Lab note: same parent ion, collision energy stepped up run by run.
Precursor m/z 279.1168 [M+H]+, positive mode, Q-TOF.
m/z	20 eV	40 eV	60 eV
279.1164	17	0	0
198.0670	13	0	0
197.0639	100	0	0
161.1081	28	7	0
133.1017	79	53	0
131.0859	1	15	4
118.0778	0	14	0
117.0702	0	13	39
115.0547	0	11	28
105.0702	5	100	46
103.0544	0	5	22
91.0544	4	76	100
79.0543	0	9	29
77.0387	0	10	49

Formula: C14H18N2O2S
Smiles: Cc1ccn(S(=O)(=O)c2ccc(C(C)(C)C)cc2)n1
